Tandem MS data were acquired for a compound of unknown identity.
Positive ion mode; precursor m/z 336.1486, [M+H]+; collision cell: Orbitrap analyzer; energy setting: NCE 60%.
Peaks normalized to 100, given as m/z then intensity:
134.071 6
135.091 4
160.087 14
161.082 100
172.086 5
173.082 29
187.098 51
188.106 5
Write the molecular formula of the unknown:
C15H21N5O2S
Best-matching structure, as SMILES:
C(C1CN(c2ncnc3cc(C)[nH]c23)C1)N(C)S(=O)(=O)C1CC1
